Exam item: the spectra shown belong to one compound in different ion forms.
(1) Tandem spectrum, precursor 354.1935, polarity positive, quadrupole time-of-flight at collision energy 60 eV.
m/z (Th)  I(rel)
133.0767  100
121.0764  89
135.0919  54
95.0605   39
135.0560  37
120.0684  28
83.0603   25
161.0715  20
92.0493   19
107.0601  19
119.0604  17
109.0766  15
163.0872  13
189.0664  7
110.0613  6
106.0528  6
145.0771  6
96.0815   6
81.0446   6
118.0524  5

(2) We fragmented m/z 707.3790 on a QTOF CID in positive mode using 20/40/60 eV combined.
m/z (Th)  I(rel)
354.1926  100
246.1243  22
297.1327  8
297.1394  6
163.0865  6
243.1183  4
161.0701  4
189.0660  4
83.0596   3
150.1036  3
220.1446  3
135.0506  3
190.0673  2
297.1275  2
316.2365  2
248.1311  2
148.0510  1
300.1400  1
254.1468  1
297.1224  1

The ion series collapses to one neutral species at 353.1862 from 354.1935 as [M+H]+; 353.1859 from 707.3790 as [2M+H]+.
1. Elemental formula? C19H23N5O2
2. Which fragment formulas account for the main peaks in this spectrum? from the [M+H]+ precursor, 135.0919 C8H11N2+, 135.0560 C7H7N2O+, 133.0767 C8H9N2+, 121.0764 C7H9N2+, 95.0605 C5H7N2+
3. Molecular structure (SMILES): Cc1ncccc1NC(=O)C1CCC(=O)N(C2CC2)C1c1nccn1C
